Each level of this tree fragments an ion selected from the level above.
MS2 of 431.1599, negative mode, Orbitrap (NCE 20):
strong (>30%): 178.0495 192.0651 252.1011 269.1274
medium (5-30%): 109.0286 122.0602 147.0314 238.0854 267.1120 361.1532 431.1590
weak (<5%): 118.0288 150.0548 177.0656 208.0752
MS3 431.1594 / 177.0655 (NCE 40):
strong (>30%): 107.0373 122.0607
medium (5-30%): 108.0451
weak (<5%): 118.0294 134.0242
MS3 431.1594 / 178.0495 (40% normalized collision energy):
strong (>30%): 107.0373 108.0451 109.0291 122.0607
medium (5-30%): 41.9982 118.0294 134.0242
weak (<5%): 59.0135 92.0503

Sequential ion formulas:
C25H23N2O5-, minus C16H14O3 gives C9H9N2O2-
- Adduct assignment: [M-H]-
- Formula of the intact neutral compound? C25H24N2O5
- Structure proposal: COc1cccc(NC(=O)C(Cc2ccccc2)NC(=O)C2COc3ccccc3O2)c1
- Name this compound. EiM08-08788
